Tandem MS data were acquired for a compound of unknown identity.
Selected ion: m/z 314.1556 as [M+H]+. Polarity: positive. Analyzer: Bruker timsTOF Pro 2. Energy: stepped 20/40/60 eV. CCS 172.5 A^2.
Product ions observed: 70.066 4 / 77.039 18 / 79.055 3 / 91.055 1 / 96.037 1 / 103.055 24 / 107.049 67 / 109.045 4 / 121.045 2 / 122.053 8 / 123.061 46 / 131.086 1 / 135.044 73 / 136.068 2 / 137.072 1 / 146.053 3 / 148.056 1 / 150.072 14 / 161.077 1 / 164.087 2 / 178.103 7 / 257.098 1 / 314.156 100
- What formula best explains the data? C19H20FNO2
- Deduced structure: O=C(O)c1ccc(CN(CCc2ccc(F)cc2)C2CC2)cc1
- State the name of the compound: 4-({cyclopropyl[2-(4-fluorophenyl)ethyl]amino}methyl)benzoic acid
